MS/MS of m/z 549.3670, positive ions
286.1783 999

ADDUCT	[2M+Na]+
FORMULA	C16H25NO2
INSTRUMENT	Bruker timsTOF Pro 2
COLLISION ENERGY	40 eV
CCS	239.5
